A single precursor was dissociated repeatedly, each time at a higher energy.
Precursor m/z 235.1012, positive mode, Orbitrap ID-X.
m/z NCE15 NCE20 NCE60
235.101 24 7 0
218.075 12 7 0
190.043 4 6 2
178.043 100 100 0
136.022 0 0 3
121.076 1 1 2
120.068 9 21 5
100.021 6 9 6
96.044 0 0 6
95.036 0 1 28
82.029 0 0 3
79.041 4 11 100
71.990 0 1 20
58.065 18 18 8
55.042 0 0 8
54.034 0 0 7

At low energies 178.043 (C8H8N3S+) dominates the spectrum; 79.041 (C5H5N+) does so at high energies.
{"adduct": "[M+H]+", "fragments": "218.075 C11H12N3S+, 178.043 C8H8N3S+, 120.068 C7H8N2+, 79.041 C5H5N+, 71.990 C2H2NS+, 58.065 C3H8N+", "formula": "C11H14N4S", "smiles": "CC(=NNC(=S)N1CCC1)c1ccccn1"}
